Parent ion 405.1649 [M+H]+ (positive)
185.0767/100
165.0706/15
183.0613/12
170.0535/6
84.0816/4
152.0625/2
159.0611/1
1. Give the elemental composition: C21H25FN2O3S
2. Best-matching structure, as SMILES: CCS(=O)(=O)N1CCC(C(=O)NCc2ccc(-c3ccccc3)cc2F)CC1
3. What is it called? 1-(ethanesulfonyl)-N-({3-fluoro-[1,1'-biphenyl]-4-yl}methyl)piperidine-4-carboxamide
4. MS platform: Bruker timsTOF Pro 2
5. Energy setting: 60 eV
6. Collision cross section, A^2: 200.6
